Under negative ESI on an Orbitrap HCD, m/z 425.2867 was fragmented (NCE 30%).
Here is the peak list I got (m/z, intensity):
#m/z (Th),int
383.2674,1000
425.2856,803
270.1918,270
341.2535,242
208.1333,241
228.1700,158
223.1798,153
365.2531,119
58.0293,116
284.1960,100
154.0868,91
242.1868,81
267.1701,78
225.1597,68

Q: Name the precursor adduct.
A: [M-H]-
Q: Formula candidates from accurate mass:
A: C19H42N2O8 (-0.3 ppm), C20H41ClF2N4O (+0.7 ppm), C23H42F4S (-0.8 ppm), C20H38N6O4 (-3.5 ppm); 22 CHNOPSFCl formulas within 5 ppm
Q: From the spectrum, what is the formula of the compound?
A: C20H38N6O4
Q: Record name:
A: Leupeptin
Q: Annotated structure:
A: CC(=O)NC(CC(C)C)C(=O)NC(CC(C)C)C(=O)NC(C=O)CCCN=C(N)N
Q: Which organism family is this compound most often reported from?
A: Streptomycetaceae
